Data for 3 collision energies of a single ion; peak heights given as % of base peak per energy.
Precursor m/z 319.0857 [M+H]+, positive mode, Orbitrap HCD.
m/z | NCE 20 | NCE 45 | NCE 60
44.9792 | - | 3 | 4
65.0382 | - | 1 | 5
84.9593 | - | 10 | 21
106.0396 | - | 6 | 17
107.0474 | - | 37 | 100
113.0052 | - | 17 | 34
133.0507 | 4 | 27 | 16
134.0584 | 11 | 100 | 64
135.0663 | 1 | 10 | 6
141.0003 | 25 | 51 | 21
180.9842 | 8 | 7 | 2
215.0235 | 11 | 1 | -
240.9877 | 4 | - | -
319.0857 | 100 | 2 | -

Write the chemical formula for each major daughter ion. 141.0003 C6H5O2S+; 134.0584 C6H6N4+; 133.0507 C6H5N4+; 113.0052 C5H5OS+. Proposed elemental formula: C14H14N4O3S. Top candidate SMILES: CCOc1ccccc1S(=O)(=O)Nc1cnc2ccnn2c1.
